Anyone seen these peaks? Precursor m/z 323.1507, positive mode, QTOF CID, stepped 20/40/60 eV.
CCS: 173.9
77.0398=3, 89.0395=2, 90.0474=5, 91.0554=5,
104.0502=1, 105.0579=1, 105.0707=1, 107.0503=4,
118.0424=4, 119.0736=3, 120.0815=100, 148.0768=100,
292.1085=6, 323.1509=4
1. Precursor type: [M+H]+
2. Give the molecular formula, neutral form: C18H18N4O2
3. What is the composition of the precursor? C18H19N4O2+
4. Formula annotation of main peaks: 292.1085 C17H14N3O2+; 148.0768 C9H10NO+; 120.0815 C8H10N+
5. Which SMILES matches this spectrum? CNC(=O)c1ccc(CN(C)c2nc(-c3ccccc3)no2)cc1
